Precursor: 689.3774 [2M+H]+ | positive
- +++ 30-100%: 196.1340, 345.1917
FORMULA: C18H24N4O3
FRAGMENTS: 345.1917 C18H25N4O3+, 196.1340 C11H18NO2+
GROUPS: amide; benzene ring; imidazole
SMILES: C1CCC(CC(=O)NC(C)C(=O)Nc2ccc3[nH]c(=O)[nH]c3c2)CC1
NAME: 2-(2-cyclohexylacetamido)-N-(2-oxo-2,3-dihydro-1H-1,3-benzodiazol-5-yl)propanamide
INSTRUMENT: Bruker timsTOF Pro 2
COLLISION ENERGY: 20 eV
CCS: 263.5
